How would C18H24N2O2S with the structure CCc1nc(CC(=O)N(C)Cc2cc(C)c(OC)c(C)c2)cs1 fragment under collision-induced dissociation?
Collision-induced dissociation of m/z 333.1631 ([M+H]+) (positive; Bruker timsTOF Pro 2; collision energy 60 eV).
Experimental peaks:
dominant (30-100%): m/z 149.096	105.070	91.054	134.073
intermediate (5-30%): m/z 79.054	77.038	103.054	133.065	119.085
minor (0-5%): m/z 115.054	119.049	117.070	93.070
